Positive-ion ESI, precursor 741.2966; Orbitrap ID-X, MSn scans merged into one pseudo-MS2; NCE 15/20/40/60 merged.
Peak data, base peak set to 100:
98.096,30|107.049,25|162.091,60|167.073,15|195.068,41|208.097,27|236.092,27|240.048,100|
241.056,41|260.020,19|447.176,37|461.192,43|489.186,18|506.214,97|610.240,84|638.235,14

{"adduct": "[M+H]+", "formula": "C37H48N4O8S2", "precursor_ion": "C37H49N4O8S2+", "fragments": "610.240 C32H40N3O5S2+; 506.214 C25H36N3O4S2+; 240.048 C14H10NOS+", "class": "Organic acids and derivatives > Carboxylic acids and derivatives > Amino acids, peptides, and analogues", "smiles": "c1cccc(N2CC(CCCC)(CCCC)NS(=O)(=O)c3cc(OCC(=O)NC(C(=O)NC(CC)C(=O)O)c4ccc(O)cc4)c(SC)cc32)c1", "name": "Odevixibat"}
